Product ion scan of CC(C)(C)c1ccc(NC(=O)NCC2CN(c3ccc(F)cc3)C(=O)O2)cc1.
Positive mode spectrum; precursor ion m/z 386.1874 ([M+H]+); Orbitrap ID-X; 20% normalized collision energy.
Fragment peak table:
w (below 5%): 94.065 [C6H8N+] / 81.033 / 342.197 [C20H25FN3O+]
m (5-30%): 386.188 [C21H25FN3O3+] / 56.049 [C3H6N+] / 150.071 [C9H9FN+]
s (above 30% of base peak): 211.088 [C10H12FN2O2+] / 150.128 [C10H16N+]
